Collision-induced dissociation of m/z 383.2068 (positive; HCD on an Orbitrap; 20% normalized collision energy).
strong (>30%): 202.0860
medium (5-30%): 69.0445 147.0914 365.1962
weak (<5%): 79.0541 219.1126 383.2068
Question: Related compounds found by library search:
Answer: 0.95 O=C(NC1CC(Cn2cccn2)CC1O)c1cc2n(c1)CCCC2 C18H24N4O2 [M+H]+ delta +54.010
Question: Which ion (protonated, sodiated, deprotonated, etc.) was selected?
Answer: [M+H]+
Question: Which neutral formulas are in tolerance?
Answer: C20H30O7 (+1.0 ppm), C21H26N4O3 (-2.5 ppm), C19H25F3N4O (+3.9 ppm); 34 CHNOPSFCl formulas within 5 ppm
Question: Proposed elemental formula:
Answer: C21H26N4O3
Question: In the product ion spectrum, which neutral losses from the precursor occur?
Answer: H2O (water) to 365.1962
Question: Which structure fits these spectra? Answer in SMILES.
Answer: COCCn1ccc2c(C(=O)NC3CC(Cn4cccn4)CC3O)cccc21
